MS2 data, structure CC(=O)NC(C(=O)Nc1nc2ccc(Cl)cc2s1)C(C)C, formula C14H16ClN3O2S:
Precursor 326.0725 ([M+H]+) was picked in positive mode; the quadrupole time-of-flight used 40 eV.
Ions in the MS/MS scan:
large (above 30% of base peak): m/z 72.0808,184.9941
medium (5-30%): m/z 114.0918,150.0253
CCS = 174.6
